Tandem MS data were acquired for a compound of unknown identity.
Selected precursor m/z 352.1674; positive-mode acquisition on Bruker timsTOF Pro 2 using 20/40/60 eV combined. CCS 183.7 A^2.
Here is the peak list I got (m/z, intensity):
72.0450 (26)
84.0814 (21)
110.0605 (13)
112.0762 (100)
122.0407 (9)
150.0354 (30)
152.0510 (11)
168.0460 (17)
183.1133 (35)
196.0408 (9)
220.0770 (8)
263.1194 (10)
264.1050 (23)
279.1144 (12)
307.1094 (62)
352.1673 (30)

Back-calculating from [M+H]+, 352.1674 - 1.0073 yields a neutral mass of 351.1601 Da.
Mass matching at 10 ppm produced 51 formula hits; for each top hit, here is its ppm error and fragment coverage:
C17H22FN3O4 +2.0 ppm, 100%
C13H21N9OS +3.3 ppm, 90%
C10H19F2N9O3 +6.4 ppm, 90%
C12H25N5O5S +7.1 ppm, 92%
C17H22FN3O4 was retained as the molecular formula: +2.0 ppm, RDBE 8, best fragment agreement.
Assign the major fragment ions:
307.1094 C15H16FN2O4+, loss of dimethylamine or ethylamine (C2H7N)
183.1133 C9H15N2O2+, loss of C8H8FNO2
150.0354 C8H5FNO+, loss of C9H18N2O3
112.0762 C6H10NO+, loss of C11H13FN2O3
72.0450 C3H6NO+, loss of C14H17FN2O3
Best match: Cc1cc(F)c(NC(=O)C2CCN(C(=O)N(C)C)CC2)cc1C(=O)O [C17H22FN3O4]
